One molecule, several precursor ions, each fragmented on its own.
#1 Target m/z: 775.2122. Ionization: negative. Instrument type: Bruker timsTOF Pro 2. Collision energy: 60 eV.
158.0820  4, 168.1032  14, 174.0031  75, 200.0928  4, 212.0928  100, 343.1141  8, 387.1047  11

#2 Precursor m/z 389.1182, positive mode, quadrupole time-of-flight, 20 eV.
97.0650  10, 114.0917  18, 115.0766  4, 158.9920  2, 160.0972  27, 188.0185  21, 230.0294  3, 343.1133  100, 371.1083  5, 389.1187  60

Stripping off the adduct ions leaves 388.1097 from 775.2122 as [2M-H]-, 388.1109 from 389.1182 as [M+H]+.
{"formula": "C16H21FN2O6S", "fragments": "from the [M+H]+ precursor, 371.1083 C16H20FN2O5S+, 343.1133 C15H20FN2O4S+, 160.0972 C7H14NO3+, 114.0917 C6H12NO+, 97.0650 C6H9O+", "smiles": "C1(C(NC(=O)CCNS(=O)(=O)c2ccc(F)cc2)C(=O)O)CCCOC1"}
